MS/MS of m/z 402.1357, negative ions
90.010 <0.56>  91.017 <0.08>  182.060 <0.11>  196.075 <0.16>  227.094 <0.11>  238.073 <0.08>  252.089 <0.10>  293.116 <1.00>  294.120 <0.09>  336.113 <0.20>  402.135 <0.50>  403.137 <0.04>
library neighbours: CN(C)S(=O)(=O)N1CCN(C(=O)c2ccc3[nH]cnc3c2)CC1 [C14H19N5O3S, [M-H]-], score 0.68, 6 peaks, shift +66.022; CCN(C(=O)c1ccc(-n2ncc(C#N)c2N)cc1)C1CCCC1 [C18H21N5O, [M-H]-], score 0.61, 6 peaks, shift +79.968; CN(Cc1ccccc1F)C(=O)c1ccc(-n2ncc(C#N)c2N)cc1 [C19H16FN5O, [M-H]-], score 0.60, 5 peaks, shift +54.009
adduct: [M-H]-
neutral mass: 403.1427
formula: C17H21N7O3S
fragments: 336.113 C14H18N5O3S-; 293.116 C15H13N6O-; 252.089 C13H10N5O-; 227.094 C12H11N4O-; 90.010 C4N3-
smiles: CN(C)S(=O)(=O)N1CCN(C(=O)c2ccc(-n3ncc(C#N)c3N)cc2)CC1
instrument: Bruker timsTOF Pro 2
collision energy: 40 eV
ccs: 203.0
